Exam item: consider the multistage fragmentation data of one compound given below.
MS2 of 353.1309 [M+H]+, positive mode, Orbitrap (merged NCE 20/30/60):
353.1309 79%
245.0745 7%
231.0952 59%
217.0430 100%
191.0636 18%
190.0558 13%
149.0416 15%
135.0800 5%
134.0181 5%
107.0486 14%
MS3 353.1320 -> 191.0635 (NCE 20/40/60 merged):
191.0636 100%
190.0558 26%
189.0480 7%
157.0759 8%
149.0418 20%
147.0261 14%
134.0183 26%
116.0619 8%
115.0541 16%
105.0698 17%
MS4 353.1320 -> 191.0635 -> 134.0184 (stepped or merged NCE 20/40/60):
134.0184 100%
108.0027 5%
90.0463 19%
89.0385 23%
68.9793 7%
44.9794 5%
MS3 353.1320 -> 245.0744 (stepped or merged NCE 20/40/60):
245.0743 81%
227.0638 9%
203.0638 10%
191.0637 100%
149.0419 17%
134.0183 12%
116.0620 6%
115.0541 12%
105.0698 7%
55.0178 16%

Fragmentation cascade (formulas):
C20H21N2O2S+ -(C10H10O2)-> C10H11N2S+
C20H21N2O2S+ -(C7H8O)-> C13H13N2OS+
{"formula": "C20H20N2O2S", "smiles": "CCC(Oc1ccccc1)C(=O)Nc1nc(-c2ccccc2)c(C)s1"}
